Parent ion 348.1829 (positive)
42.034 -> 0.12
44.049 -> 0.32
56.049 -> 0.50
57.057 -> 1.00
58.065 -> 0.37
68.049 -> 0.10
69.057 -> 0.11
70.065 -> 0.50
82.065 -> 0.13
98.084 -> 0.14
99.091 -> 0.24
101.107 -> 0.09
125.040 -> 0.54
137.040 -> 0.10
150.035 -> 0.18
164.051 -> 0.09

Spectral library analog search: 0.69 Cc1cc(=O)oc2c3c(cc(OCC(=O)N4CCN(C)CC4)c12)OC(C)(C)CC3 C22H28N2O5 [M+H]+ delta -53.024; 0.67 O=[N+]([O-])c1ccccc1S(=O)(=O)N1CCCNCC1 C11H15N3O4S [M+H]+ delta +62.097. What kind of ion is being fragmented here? [M+H]+. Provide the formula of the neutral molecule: C17H22FN5O2. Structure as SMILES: CCOc1ccc(-c2cn(CC(=O)N3CCN(C)CC3)nn2)cc1F. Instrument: Orbitrap ID-X. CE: NCE 60.
